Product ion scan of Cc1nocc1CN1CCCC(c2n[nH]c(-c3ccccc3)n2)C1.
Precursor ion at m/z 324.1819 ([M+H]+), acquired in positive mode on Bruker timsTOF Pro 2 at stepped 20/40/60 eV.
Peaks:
MZ	I(rel)
68.050	7
96.045	10
104.050	7
146.072	2
158.072	3
159.079	3
160.087	4
172.088	13
198.103	10
199.102	3
200.119	23
212.119	3
227.130	25
229.145	52
241.145	8
324.183	100
